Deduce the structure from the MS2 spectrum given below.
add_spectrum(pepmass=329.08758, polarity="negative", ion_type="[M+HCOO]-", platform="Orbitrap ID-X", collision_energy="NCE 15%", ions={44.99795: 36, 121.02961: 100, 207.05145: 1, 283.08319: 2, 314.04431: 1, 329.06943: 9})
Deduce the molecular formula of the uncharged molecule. C13H16O7
Proposed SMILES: O=Cc1ccc(OC2OC(CO)C(O)C(O)C2O)cc1
Identify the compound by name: Helicide
